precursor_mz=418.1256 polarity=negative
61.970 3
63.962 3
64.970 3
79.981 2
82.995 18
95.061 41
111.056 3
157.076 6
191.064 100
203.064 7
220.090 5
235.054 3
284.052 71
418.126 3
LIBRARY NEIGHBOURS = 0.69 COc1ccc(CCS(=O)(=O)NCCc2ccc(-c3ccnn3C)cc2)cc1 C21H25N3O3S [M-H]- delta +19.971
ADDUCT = [M-H]-
FORMULA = C20H25N3O3S2
SMILES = COc1ccc(CCS(=O)(=O)NCC(c2ccsc2)n2nc(C)cc2C)cc1
INSTRUMENT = Orbitrap ID-X
COLLISION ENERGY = merged NCE 20/30/60
